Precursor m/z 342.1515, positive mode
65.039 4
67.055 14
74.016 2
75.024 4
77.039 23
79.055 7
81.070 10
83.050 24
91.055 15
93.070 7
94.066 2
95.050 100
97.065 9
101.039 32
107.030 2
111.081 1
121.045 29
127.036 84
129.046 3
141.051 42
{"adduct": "[M+H]+", "neutral_mass": "341.1439", "candidate_formulas": "C17H21F2NO4 (+1.1 ppm), C15H26F3NS2 (-4.8 ppm), C23H19NO2 (+7.8 ppm); 48 CHNOPSFCl formulas within 10 ppm", "formula": "C17H21F2NO4", "smiles": "O=C(CCc1ccc(F)cc1F)NCC(C(=O)O)C1CCOCC1", "instrument": "Bruker timsTOF Pro 2", "collision_energy": "60 eV", "ccs": "174.1"}
